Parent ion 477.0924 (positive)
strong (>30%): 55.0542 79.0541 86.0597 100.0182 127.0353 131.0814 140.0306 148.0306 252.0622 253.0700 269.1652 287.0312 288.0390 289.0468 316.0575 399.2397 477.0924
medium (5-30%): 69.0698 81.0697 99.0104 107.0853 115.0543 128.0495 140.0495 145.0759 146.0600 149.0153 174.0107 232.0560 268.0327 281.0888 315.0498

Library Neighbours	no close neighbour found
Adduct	[M+H]+
Candidate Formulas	C25H15ClF2N4O2 (-0.1 ppm), C16H17F5N2O9 (-0.6 ppm), C14H21F4N6O2PS2 (+2.1 ppm); 242 CHNOPSFCl formulas within 5 ppm
Formula	C25H15ClF2N4O2
Fragments	140.0306 C7H4F2N+; 100.0182 C7H2N+; 79.0541 C6H7+
Smiles	O=C(O)c1ccc(Nc2ncc3c(n2)-c2ccc(Cl)cc2C(c2c(F)cccc2F)=NC3)cc1
Instrument	Orbitrap ID-X, MSn scans merged into one pseudo-MS2
Collision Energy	stepped or merged NCE 20/40/45/60
